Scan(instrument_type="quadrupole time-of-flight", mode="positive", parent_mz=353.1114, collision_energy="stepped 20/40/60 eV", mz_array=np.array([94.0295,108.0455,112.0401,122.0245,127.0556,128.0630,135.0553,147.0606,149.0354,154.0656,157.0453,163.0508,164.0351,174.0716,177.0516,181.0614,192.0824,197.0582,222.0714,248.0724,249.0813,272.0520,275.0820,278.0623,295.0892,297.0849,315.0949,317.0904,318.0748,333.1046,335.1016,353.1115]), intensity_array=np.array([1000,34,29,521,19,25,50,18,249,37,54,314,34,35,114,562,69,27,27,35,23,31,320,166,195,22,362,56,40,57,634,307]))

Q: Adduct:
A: [M+H]+
Q: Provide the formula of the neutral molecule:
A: C17H15F3N2O3
Q: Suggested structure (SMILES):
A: O=C(c1cccc(=O)[nH]1)N1CC(O)CC1c1ccccc1C(F)(F)F
